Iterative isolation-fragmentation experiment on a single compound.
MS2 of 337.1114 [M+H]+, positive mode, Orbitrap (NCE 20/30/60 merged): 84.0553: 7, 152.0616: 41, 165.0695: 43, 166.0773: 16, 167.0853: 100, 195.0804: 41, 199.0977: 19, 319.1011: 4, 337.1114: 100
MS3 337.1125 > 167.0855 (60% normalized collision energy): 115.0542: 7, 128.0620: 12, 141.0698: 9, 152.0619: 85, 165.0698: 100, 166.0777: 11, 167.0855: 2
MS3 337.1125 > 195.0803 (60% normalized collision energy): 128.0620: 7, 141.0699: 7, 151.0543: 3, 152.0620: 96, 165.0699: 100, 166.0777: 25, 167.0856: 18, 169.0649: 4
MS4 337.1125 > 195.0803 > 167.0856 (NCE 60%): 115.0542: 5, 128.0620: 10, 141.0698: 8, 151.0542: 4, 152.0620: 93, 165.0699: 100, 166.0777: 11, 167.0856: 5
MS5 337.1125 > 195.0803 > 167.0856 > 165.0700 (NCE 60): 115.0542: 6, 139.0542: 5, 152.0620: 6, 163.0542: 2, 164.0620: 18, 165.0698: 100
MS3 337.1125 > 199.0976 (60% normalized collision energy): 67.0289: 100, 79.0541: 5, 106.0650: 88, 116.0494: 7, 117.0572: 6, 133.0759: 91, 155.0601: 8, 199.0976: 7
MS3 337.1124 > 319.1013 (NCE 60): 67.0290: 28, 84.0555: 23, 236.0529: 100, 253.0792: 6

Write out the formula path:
C18H17N4OS+ -(C5H6N4OS)-> C13H11+
C18H17N4OS+ -(C4H6N4S)-> C14H11O+ -(CO)-> C13H11+ -(H2)-> C13H9+
C18H17N4OS+ -(H2O)-> C18H15N4S+
FORMULA	C18H16N4OS
NAME	2-[(4,6-diaminopyrimidin-2-yl)sulfanyl]-1,2-diphenylethanone
SMILES	Nc1cc(N)nc(SC(C(=O)c2ccccc2)c2ccccc2)n1
